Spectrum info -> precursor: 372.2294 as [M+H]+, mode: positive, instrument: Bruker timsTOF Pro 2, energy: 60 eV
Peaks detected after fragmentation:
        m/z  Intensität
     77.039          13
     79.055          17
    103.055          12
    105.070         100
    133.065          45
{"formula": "C21H29N3O3", "rdbe": "9", "smiles": "CC(=O)NCC(=O)N1CCCC2CN(C(=O)c3cccc(C)c3C)CCC21"}
